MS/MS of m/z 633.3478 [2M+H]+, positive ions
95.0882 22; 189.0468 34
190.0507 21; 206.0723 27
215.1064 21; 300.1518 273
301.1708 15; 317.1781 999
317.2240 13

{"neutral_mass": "316.1699", "formula": "C17H21FN4O", "precursor_ion": "C34H43F2N8O2+", "rdbe": "9", "smiles": "CC1CCCN(C(=O)c2ccc(-n3cccn3)c(F)c2)C1CN", "instrument": "Bruker timsTOF Pro 2", "collision_energy": "20/40/60 eV combined", "ccs": "244.3"}
